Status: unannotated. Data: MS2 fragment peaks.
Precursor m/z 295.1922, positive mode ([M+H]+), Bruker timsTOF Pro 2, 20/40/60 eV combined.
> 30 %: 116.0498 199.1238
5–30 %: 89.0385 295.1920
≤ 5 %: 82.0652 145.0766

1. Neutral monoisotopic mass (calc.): 294.1844
2. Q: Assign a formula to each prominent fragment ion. 199.1238 C13H15N2+; 116.0498 C8H6N+; 89.0385 C7H5+
3. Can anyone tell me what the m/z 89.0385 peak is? C7H5+
4. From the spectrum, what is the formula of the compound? C18H22N4
5. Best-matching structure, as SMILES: Cc1cc(C)n(CC2CCCN2Cc2cccc(C#N)c2)n1
6. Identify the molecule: 3-({2-[(3,5-dimethyl-1H-pyrazol-1-yl)methyl]pyrrolidin-1-yl}methyl)benzonitrile
